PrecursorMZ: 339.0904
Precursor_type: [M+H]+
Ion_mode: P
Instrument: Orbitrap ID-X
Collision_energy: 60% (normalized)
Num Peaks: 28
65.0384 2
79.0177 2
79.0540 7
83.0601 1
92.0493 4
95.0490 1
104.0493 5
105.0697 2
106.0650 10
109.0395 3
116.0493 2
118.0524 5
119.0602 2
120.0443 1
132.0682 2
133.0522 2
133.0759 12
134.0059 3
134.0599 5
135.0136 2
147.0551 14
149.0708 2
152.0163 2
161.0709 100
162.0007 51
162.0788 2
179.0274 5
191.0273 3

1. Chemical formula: C17H14N4O2S
2. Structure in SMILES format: Cn1nccc1-c1ccc(CNC(=O)c2ccc3ncsc3c2)o1
